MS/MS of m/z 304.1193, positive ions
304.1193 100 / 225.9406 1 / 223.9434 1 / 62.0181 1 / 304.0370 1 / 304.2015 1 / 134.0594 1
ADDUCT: [M+H]+
CANDIDATE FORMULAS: C17H13N5O (0.0 ppm), C17H21NS2 (+1.6 ppm), C9H23ClN3O4P (+1.8 ppm), C9H17N7O3S (+2.2 ppm), C8H19ClFN5O4 (+3.5 ppm); 18 CHNOPSFCl formulas within 5 ppm
FORMULA: C17H13N5O
RDBE: 14
INSTRUMENT: Orbitrap ID-X
COLLISION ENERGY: 20% (normalized)
